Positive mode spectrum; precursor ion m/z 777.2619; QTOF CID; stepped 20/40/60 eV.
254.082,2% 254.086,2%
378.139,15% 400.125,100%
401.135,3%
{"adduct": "[2M+Na]+", "neutral_mass": "377.1351", "formula": "C19H18F3N3O2"}
